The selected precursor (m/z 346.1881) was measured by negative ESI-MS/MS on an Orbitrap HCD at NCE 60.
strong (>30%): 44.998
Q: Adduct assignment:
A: [M+HCOO]-
Q: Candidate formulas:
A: C16H31NS2 (+0.3 ppm), C16H23N5O (-1.2 ppm), C8H25ClFN9 (-2.2 ppm), C11H23F4N5 (+3.1 ppm), C15H27NO5 (+3.2 ppm)
Q: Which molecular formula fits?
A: C16H23N5O
Q: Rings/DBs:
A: 8
Q: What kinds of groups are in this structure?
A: amide, pyridine, pyrrolidine, imidazole
Q: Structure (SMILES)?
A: Cn1c(N2CCC(C(=O)NC(C)(C)C)C2)nc2cccnc21
